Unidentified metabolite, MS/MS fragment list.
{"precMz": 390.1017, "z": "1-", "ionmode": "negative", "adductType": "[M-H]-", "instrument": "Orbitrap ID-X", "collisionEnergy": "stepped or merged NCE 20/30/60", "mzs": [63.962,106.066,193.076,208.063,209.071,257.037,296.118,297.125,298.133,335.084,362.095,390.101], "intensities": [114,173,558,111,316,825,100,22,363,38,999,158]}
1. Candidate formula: C20H17N5O2S
2. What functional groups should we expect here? aniline nitrogen, sulfonamide, benzene ring
3. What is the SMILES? Cc1ccccc1NS(=O)(=O)c1ccc(-c2ccc(-n3cnnn3)cc2)cc1
